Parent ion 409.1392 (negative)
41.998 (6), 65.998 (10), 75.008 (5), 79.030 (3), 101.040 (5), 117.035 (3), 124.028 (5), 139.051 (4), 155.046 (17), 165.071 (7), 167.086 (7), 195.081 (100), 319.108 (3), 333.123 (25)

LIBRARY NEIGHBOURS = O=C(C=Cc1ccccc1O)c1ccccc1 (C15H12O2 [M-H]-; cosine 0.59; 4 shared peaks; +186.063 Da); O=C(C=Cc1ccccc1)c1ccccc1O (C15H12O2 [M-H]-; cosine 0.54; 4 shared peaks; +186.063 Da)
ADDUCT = [M-H]-
CANDIDATE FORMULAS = C22H22N2O6 (-3.2 ppm), C18H23F5N2OS (+3.3 ppm), C15H27F4O6P (-4.1 ppm), C10H28ClN6O7P (+4.7 ppm); 89 CHNOPSFCl formulas within 5 ppm
FORMULA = C22H22N2O6
FRAGMENTS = 333.123 C20H17N2O3-, 195.081 C14H11O-, 167.086 C13H11-, 165.071 C13H9-, 155.046 C6H7N2O3-, 124.028 C5H4N2O2-, 101.040 C8H5-, 75.008 C2H3O3-
CLASS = Diphenylmethanes
SMILES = COc1cc(OC)nc(OC(C(=O)O)C(OC)(c2ccccc2)c2ccccc2)n1
NAME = Darusentan
INSTRUMENT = Orbitrap ID-X, MSn scans merged into one pseudo-MS2
COLLISION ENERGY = stepped or merged NCE 15/20/40/60
